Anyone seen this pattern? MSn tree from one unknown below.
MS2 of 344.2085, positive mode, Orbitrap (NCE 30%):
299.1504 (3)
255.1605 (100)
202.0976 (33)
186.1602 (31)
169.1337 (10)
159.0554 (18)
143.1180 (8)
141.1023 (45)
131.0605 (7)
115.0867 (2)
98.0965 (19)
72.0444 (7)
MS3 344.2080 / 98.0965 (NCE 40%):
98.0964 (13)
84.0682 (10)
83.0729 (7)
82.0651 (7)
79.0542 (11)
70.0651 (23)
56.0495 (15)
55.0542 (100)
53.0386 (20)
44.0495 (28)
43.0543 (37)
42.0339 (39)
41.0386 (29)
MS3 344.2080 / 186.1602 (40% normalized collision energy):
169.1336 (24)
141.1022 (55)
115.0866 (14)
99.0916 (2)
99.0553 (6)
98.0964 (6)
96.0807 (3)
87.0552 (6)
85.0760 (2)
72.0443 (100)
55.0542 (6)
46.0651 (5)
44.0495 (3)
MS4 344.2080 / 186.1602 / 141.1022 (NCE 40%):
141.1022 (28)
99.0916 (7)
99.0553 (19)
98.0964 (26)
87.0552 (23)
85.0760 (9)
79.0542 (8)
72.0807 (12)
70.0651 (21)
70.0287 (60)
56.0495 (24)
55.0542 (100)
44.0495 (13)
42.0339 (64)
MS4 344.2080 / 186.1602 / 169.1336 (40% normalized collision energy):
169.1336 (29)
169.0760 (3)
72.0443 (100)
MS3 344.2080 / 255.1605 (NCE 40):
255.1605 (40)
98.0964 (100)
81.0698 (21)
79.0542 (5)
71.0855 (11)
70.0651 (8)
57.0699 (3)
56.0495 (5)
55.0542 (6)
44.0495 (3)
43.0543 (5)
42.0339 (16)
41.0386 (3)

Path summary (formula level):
C18H26N5O2+, minus C12H14N4O2 gives C6H12N+
C18H26N5O2+, minus C9H6N2O gives C9H20N3O+, minus C2H7N gives C7H13N2O+
C18H26N5O2+, minus C9H6N2O gives C9H20N3O+, minus H3N gives C9H17N2O+
C18H26N5O2+, minus C3H7NO2 gives C15H19N4+
1. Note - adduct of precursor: [M+H]+
2. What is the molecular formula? C18H25N5O2
3. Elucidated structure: CN(C)C(=O)N1CCN(C(=O)Cc2[nH]nc3ccccc23)C(C)(C)C1
